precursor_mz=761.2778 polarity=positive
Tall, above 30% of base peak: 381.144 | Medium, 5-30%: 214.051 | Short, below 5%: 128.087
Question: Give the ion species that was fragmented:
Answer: [2M+H]+
Question: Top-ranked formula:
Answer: C19H19F3N2O3
Question: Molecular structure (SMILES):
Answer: CC1(C)C(C(F)(F)F)CCN1C(=O)c1cccc(NC(=O)c2ccco2)c1
Question: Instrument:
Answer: Bruker timsTOF Pro 2
Question: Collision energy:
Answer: 20/40/60 eV combined
Question: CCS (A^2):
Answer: 258.4
